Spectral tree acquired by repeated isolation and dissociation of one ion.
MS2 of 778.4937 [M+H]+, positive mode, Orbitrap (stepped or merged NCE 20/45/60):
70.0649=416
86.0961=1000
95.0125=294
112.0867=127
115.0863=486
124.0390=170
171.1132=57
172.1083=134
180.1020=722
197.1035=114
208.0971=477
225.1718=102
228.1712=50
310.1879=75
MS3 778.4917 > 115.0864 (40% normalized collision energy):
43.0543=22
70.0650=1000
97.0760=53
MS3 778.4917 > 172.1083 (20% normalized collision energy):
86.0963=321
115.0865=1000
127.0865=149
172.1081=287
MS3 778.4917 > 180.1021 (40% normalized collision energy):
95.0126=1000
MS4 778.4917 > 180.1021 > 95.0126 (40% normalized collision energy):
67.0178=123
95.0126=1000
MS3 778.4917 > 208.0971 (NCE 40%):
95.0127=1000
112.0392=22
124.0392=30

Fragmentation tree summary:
C36H64N11O8+ -(C31H53N9O7)-> C5H11N2O+
C36H64N11O8+ -(C29H50N8O6)-> C7H14N3O2+
C36H64N11O8+ -(C26H50N10O6)-> C10H14NO2+ -(C5H11N)-> C5H3O2+
C36H64N11O8+ -(C25H50N10O5)-> C11H14NO3+
- What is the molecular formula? C36H63N11O8
- Any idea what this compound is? 2-furoyl-LIGRLO-amide
- Structure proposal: C(CCCN)(NC(=O)C(CC(C)C)NC(=O)C(CCCN=C(N)N)NC(=O)CNC(=O)C(NC(=O)C(CC(C)C)NC(=O)c1ccco1)C(C)CC)C(N)=O
